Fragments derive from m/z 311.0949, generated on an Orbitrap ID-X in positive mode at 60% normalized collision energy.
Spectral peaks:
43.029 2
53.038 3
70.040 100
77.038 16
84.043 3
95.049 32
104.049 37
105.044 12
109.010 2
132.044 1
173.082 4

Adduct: [M+H]+. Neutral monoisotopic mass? 310.0888. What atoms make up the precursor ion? C16H15N4OS+. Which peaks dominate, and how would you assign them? 173.082 C9H9N4+; 104.049 C7H6N+; 84.043 C2H4N4+; 77.038 C6H5+; 70.040 C2H4N3+. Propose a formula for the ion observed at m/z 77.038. C6H5+. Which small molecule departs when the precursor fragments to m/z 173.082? C7H6OS. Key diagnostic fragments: 77.038 = phenyl. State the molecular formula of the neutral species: C16H14N4OS. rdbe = 12. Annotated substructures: amide, thioether, benzene ring. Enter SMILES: O=C(Nn1cnnc1)C(Sc1ccccc1)c1ccccc1. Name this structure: 2-phenyl-2-(phenylsulfanyl)-N-(4H-1,2,4-triazol-4-yl)acetamide.
